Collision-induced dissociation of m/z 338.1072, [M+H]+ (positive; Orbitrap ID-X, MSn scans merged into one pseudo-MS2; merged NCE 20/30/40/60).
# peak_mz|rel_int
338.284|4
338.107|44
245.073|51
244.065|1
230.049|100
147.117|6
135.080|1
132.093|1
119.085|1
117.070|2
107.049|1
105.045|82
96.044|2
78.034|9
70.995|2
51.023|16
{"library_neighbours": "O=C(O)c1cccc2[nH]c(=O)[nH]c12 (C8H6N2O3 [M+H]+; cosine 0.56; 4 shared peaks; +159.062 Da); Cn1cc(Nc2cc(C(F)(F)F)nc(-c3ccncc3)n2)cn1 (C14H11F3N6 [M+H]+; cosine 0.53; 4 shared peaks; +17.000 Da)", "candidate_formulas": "C17H15N5OS (+0.6 ppm), C11H20ClF4N3S (-1.0 ppm), C11H22F3NO3S2 (+1.8 ppm); 35 CHNOPSFCl formulas within 5 ppm", "formula": "C17H15N5OS", "smiles": "CCC(Oc1ccccc1)c1nn2c(-c3cccnc3)nnc2s1"}
